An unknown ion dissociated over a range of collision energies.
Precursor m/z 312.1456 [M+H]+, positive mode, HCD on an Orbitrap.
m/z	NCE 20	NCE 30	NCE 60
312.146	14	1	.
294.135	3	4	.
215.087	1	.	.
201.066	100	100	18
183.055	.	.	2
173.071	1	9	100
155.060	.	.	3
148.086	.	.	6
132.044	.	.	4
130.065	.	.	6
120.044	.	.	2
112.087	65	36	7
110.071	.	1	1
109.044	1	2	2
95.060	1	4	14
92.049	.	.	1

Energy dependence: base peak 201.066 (C11H9N2O2+) at low CE -> 173.071 (C10H9N2O+) at high CE.
Formula	C16H17N5O2
Smiles	Cc1n[nH]c(C)c1NC(=O)CCc1nc(=O)c2ccccc2[nH]1
